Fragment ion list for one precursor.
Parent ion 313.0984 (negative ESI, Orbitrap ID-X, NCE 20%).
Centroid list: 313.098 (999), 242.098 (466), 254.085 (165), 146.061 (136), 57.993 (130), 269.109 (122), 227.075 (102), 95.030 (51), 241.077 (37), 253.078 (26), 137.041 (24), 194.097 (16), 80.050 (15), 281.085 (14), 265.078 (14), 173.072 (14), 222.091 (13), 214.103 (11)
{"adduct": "[M-H]-", "neutral_mass": "314.1067", "precursor_ion": "C17H14FN2O3-", "fragments": "269.109 C16H14FN2O-; 254.085 C15H11FN2O-; 242.098 C15H13FNO-; 227.075 C14H10FNO-; 57.993 CNO2-", "formula": "C17H15FN2O3", "rdbe": "11", "groups": "amide, ketone, benzene ring, aryl fluoride", "smiles": "c1c(C=CC(=O)c2cccc(F)c2)cc(C=CC(=O)NO)n1C"}
